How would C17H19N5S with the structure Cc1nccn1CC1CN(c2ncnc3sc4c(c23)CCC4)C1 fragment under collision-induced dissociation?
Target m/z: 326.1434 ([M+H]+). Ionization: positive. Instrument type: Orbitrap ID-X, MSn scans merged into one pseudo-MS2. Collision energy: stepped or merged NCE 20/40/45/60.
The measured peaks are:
(41.039) 7 C3H5+
(67.042) 7 C4H5N+
(67.054) 6
(82.065) 9
(94.065) 8 C6H8N+
(95.060) 7 C5H7N2+
(123.091) 59 C7H11N2+
(135.091) 21 C8H11N2+
(202.043) 9 C10H8N3S+
(204.059) 28 C10H10N3S+
(244.090) 52 C13H14N3S+
(326.143) 100 C17H20N5S+
